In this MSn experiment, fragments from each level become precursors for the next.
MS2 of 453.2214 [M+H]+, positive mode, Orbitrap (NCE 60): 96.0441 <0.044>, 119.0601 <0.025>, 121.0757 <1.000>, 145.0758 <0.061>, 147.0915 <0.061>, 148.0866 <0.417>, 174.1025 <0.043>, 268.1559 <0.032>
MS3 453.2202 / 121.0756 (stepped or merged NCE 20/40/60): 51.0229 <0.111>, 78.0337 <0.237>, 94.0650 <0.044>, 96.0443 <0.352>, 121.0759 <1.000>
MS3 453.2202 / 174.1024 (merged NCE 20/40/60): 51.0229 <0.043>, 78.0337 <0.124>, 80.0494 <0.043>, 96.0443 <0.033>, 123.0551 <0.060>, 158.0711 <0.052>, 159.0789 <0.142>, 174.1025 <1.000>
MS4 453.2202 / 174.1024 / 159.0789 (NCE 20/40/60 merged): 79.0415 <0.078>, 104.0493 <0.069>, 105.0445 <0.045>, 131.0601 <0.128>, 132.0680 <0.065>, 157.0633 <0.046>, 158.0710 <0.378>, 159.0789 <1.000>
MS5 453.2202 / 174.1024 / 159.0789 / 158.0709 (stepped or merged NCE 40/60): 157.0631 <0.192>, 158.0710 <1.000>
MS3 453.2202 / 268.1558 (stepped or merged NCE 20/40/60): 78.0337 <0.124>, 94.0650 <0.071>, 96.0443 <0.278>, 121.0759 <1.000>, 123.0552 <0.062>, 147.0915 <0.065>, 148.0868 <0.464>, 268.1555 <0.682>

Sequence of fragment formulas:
C24H27F2N6O+, minus C17H18F2N4O gives C7H9N2+
C24H27F2N6O+, minus C14H15F2N3O gives C10H12N3+, minus CH3 gives C9H9N3+, minus H gives C9H8N3+
C24H27F2N6O+, minus C9H9F2NO gives C15H18N5+
{"formula": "C24H26F2N6O", "smiles": "CC(NC(=O)CCc1ccc(F)c(F)c1)c1cncc(N2CCN(c3ccccn3)CC2)n1"}
